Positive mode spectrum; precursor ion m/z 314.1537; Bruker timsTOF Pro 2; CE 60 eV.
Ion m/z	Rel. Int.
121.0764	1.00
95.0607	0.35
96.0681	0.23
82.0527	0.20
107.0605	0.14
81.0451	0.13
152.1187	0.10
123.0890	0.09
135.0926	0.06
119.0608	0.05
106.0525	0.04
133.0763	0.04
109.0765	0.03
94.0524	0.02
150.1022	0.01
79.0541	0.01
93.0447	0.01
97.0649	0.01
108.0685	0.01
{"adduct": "[M+H]+", "formula": "C14H23N3O3S", "smiles": "O1CCCC1CCS(=O)(=O)NCC1CCc2nccn2C1"}
